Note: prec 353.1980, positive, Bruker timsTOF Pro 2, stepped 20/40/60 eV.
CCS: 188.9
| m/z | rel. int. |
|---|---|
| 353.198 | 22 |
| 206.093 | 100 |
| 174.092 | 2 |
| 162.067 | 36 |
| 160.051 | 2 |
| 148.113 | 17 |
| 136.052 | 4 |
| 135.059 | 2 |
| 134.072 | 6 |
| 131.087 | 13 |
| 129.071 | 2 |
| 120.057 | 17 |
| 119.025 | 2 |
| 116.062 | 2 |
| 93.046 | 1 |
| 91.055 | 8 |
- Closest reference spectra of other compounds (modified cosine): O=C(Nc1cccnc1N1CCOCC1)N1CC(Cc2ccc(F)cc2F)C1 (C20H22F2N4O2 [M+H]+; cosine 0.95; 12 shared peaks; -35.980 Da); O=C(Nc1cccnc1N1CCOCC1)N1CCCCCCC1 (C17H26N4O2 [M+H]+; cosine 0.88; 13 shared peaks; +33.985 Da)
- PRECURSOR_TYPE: [M+H]+
- Computed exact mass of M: 352.1899
- Based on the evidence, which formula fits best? C20H24N4O2
- Fragment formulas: 206.093 C10H12N3O2+; 162.067 C8H8N3O+; 148.113 C10H14N+; 136.052 C6H6N3O+; 134.072 C7H8N3+; 131.087 C10H11+; 120.057 C6H6N3+; 91.055 C7H7+
- Sum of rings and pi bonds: 11
- SMILES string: O=C(Nc1cccnc1N1CCOCC1)N1CCC(c2ccccc2)C1
